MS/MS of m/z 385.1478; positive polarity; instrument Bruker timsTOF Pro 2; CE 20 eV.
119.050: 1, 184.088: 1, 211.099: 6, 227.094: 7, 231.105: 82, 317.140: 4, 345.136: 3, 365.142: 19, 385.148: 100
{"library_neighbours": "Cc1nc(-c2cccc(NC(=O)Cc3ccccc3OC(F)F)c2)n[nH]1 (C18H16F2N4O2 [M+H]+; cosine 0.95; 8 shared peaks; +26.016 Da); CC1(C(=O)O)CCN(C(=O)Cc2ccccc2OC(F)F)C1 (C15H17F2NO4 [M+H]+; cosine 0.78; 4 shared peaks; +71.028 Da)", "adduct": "[M+H]+", "formula": "C20H18F2N4O2", "neutral_losses": "FH (hydrogen fluoride) to 365.142", "groups": "amide, benzene ring", "smiles": "O=C(Cc1ccccc1OC(F)F)Nc1cccc(-c2nc(C3CC3)n[nH]2)c1"}
